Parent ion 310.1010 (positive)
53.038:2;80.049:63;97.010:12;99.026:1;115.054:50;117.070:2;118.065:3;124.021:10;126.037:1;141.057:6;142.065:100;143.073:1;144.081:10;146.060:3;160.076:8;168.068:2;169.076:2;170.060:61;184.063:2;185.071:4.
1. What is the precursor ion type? [M+H]+
2. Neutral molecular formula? C17H15N3OS
3. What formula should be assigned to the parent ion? C17H16N3OS+
4. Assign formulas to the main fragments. 185.071 C11H9N2O+; 170.060 C11H8NO+; 144.081 C10H10N+; 142.065 C10H8N+; 141.057 C10H7N+; 124.021 C6H6NS+; 97.010 C5H5S+
5. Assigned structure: Cc1ccsc1C=NNC(=O)c1ccc(-n2cccc2)cc1
6. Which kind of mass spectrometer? Orbitrap ID-X
7. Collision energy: 60% (normalized)
